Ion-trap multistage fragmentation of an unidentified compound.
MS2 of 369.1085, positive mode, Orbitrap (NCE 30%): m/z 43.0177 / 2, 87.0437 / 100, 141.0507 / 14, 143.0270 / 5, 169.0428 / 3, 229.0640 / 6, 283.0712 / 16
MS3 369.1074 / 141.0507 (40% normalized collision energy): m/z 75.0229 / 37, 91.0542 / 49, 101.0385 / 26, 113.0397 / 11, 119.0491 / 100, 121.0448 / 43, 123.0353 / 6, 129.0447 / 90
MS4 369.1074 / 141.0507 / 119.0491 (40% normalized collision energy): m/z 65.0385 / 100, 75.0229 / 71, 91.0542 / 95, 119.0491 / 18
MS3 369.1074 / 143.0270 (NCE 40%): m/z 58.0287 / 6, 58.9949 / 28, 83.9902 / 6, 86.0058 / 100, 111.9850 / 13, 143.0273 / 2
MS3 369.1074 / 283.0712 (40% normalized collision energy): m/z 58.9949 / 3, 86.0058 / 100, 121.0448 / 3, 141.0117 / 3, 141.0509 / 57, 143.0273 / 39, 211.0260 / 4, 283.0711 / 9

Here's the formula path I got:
C17H19F2N2O3S+, minus C9H12N2O3S gives C8H7F2+
C17H19F2N2O3S+, minus C12H12F2O2 gives C5H7N2OS+
C17H19F2N2O3S+, minus C4H6O2 gives C13H13F2N2OS+
What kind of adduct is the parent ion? [M+H]+
What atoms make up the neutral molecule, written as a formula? C17H18F2N2O3S
SMILES: CC(c1cc(F)ccc1F)N(C)C(=O)c1cnc(C2(C)OCCO2)s1
